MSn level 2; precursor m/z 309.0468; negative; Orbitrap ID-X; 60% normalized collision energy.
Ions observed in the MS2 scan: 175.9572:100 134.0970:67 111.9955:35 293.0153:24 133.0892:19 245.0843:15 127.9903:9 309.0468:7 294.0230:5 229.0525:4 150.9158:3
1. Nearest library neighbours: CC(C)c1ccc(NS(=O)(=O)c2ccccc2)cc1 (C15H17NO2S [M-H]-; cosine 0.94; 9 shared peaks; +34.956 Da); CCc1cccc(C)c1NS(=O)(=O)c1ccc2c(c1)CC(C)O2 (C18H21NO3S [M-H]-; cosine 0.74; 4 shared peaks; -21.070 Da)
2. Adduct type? [M-H]-
3. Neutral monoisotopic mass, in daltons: 310.0543
4. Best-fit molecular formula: C14H15ClN2O2S
5. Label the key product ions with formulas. 175.9572 C5H3ClNO2S-; 134.0970 C9H12N-; 111.9955 C5H3ClN-
6. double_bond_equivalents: 8
7. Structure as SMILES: CC(C)c1ccc(NS(=O)(=O)c2ccc(Cl)nc2)cc1
8. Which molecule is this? 6-chloro-N-(4-isopropylphenyl)-3-pyridinesulfonamide
